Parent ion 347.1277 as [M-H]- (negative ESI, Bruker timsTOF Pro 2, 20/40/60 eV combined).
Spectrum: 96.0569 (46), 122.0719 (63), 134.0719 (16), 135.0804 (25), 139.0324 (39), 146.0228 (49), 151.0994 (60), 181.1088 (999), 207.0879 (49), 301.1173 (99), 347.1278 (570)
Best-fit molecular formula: C17H21ClN4O2. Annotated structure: C1(CNC(=O)Cc2c(C)cccc2Cl)CCOC1c1nnc(C)[nH]1.
